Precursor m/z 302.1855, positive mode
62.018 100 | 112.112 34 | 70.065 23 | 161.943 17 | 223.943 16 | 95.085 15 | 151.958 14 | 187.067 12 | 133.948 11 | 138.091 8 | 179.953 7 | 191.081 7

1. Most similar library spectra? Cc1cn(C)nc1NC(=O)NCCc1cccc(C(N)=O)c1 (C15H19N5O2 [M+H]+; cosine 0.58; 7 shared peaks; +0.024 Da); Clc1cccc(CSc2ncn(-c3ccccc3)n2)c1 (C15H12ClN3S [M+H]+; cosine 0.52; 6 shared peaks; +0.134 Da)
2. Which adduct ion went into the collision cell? [M+H]+
3. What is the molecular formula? C17H23N3O2
4. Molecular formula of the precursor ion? C17H24N3O2+
5. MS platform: Orbitrap ID-X
6. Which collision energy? NCE 30%
